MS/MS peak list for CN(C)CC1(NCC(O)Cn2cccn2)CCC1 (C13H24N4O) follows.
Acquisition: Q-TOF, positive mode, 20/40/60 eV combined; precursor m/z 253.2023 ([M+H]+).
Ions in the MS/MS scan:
"Ion m/z","rel_int","assignment"
"125.071","999","C6H9N2O+"
"208.145","713","C11H18N3O+"
"112.112","653","C7H14N+"
"84.081","628","C5H10N+"
"253.203","426","C13H25N4O+"
"81.045","133","C4H5N2+"
"140.107","103","C8H14NO+"
"69.045","90","C3H5N2+"
"124.087","88","C6H10N3+"
"107.060","87","C6H7N2+"
"82.065","61","C5H8N+"
"148.087","60","C8H10N3+"
"95.061","49","C5H7N2+"
"135.092","46","C8H11N2+"
"96.081","43","C6H10N+"
"112.076","31","C6H10NO+"
"68.050","31","C4H6N+"
"80.050","28","C5H6N+"
"97.089","27","C6H11N+"
"71.073","25","C4H9N+"
CCS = 156.9
